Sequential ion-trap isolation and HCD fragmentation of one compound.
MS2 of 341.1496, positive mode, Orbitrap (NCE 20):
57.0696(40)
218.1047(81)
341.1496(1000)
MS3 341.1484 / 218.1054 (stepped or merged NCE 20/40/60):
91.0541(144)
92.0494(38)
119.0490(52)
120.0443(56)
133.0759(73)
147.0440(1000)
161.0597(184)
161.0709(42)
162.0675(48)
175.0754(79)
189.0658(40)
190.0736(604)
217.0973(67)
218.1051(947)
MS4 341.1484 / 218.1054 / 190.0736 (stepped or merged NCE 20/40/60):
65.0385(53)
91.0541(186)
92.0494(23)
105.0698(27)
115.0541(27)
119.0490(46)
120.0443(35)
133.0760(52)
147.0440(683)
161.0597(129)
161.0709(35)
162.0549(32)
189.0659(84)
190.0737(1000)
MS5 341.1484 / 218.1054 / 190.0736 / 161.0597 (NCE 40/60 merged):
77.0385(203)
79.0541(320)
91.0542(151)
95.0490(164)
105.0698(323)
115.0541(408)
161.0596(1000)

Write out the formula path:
C19H21N2O4+, minus C7H7O2 gives C12H14N2O2+, minus C2H4 gives C10H10N2O2+, minus HN2 gives C10H9O2+
Question: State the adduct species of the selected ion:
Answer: [M+H]+
Question: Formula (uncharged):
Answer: C19H20N2O4
Question: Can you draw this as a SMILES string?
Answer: CCOc1ccc(-c2n[nH]c(C)c2Oc2cccc(OC)c2)c(O)c1
